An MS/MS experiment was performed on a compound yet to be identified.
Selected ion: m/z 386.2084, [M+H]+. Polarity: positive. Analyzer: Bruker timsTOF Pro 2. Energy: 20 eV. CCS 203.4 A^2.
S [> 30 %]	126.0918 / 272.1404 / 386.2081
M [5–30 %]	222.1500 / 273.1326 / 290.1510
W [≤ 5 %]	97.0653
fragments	290.1510 C15H20N3O3+, 272.1404 C15H18N3O2+, 222.1500 C13H20NO2+, 126.0918 C7H12NO+
formula	C21H27N3O4
rdbe	10
smiles	Cn1c(=O)oc2cc(NC(=O)C3CCC(NC(=O)C4CCCC4)CC3)ccc21
